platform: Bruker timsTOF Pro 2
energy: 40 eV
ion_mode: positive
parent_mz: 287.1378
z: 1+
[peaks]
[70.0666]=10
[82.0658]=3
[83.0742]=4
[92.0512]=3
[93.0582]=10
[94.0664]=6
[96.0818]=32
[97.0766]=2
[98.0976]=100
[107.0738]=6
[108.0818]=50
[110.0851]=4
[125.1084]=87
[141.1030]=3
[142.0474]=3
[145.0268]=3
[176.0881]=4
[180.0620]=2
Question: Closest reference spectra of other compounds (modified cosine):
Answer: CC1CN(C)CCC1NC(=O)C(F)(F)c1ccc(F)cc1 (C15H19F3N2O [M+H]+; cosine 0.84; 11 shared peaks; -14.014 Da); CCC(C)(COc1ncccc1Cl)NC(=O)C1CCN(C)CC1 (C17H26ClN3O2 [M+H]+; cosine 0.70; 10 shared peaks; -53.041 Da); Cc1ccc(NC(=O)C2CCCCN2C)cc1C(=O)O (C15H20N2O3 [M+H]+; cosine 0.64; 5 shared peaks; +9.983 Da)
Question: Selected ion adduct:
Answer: [M+H]+
Question: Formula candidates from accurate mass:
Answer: C14H17F3N2O (+4.3 ppm), C8H20ClFN6O2 (-5.3 ppm), C13H25ClF2S (-9.9 ppm); 30 CHNOPSFCl formulas within 10 ppm
Question: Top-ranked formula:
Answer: C14H17F3N2O
Question: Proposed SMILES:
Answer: N(C(=O)C(F)(F)c1ccc(F)cc1)C1CCN(C)CC1
